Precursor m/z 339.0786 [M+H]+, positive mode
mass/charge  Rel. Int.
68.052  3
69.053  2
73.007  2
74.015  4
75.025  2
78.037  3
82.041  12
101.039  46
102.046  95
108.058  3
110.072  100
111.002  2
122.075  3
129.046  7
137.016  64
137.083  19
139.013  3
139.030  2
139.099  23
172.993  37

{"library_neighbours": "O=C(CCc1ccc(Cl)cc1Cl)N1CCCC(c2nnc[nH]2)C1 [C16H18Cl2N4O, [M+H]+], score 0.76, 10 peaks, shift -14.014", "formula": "C15H16Cl2N4O", "fragments": "172.993 C8H7Cl2+; 137.016 C8H6Cl+; 110.072 C5H8N3+; 102.046 C8H6+; 101.039 C8H5+", "smiles": "CC(C(=O)N1CCC(c2nnc[nH]2)C1)c1ccc(Cl)c(Cl)c1", "name": "2-(3,4-dichlorophenyl)-1-[3-(4H-1,2,4-triazol-3-yl)pyrrolidin-1-yl]propan-1-one", "instrument": "Bruker timsTOF Pro 2", "collision_energy": "60 eV", "ccs": "250.4"}
